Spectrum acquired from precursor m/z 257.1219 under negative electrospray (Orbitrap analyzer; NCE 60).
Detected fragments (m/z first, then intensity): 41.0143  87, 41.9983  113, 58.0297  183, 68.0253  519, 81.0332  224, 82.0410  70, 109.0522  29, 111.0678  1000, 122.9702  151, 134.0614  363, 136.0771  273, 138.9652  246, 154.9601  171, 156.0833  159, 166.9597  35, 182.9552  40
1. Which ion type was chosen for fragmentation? [M-H]-
2. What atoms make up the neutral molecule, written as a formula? C11H16F2N4O
3. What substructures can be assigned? amide
4. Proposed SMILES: C(=O)(C1CCC(F)(F)CC1)N(C)Cc1ncn[nH]1
